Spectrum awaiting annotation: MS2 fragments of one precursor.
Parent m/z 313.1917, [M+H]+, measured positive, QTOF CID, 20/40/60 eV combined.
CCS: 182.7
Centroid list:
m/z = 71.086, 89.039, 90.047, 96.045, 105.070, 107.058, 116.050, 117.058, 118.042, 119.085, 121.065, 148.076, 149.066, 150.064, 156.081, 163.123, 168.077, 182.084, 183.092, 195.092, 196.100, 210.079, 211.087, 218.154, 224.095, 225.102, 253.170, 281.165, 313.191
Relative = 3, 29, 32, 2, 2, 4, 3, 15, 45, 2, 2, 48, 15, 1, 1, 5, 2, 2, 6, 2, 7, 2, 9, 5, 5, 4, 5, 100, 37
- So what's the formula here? C19H24N2O2
- Putative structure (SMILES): COCc1ccc(C(=O)N(CC(C)(C)C)c2cccnc2)cc1
- Common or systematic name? N-(2,2-dimethylpropyl)-4-(methoxymethyl)-N-(pyridin-3-yl)benzamide
